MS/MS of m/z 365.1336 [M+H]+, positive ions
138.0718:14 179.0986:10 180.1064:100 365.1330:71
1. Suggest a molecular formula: C18H21FN2O3S
2. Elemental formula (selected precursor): C18H22FN2O3S+
3. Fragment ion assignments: 179.0986 C10H12FN2+, 138.0718 C8H9FN+
4. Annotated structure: c1cc(F)ccc1N1CCN(S(=O)(=O)c2cc(C)ccc2OC)CC1
5. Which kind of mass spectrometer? Bruker timsTOF Pro 2
6. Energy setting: 20 eV
7. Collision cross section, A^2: 182.7
